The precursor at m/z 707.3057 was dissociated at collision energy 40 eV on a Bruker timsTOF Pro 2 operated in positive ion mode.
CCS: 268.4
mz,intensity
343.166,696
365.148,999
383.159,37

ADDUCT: [2M+Na]+
FORMULA: C19H22N2O4
FRAGMENTS: 365.148 C19H22N2NaO4+
